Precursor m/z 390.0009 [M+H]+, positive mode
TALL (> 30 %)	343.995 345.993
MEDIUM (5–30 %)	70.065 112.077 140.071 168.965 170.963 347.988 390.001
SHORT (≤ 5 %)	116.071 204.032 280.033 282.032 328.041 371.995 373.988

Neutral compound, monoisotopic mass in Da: 388.9933. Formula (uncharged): C14H16BrNO5S. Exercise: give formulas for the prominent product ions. 343.995 C13H15BrNO3S+; 168.965 C7H6Br+; 140.071 C7H10NO2+; 112.077 C6H10NO+; 70.065 C4H8N+. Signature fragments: 70.065 = pyrrolinium (proline/pyrrolidine immonium). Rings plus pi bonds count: 7. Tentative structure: O=C(O)C1CCCN1C(=O)CS(=O)(=O)Cc1cccc(Br)c1. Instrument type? Bruker timsTOF Pro 2. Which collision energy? 20 eV. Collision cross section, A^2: 169.2.
